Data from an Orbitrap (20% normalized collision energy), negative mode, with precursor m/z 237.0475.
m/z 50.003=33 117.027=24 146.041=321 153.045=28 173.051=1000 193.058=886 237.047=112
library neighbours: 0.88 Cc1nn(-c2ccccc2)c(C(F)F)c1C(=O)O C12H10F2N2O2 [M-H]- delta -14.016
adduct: [M-H]-
candidate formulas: C16H11Cl (-0.6 ppm), C11H8F2N2O2 (-2.6 ppm), C7H15N2O3PS (+2.8 ppm), C12H12FO2P (-4.7 ppm); 9 CHNOPSFCl formulas within 5 ppm
formula: C11H8F2N2O2
precursor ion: C11H7F2N2O2-
neutral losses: CO2 (carbon dioxide) to 193.058
smiles: O=C(O)c1cnn(-c2ccccc2)c1C(F)F
